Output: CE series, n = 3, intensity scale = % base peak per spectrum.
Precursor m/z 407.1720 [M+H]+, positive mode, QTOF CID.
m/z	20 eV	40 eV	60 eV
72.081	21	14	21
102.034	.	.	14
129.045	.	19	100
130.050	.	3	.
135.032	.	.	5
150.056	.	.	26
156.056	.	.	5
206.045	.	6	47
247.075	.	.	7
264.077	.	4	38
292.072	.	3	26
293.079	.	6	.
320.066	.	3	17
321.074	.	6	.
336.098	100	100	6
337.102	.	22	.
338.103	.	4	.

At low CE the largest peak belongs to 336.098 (C18H14N3O4+); by high CE, 129.045 (C8H5N2+) is largest.
- What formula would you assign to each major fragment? 336.098 C18H14N3O4+; 320.066 C17H10N3O4+; 292.072 C16H10N3O3+; 264.077 C15H10N3O2+; 206.045 C10H8NO4+; 150.056 C8H8NO2+; 129.045 C8H5N2+; 102.034 C7H4N+
- Composition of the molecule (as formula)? C22H22N4O4
- Resolved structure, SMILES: COc1cc(NC(=O)c2cnc3ccccc3n2)c(C(=O)N2CCCC2)cc1OC
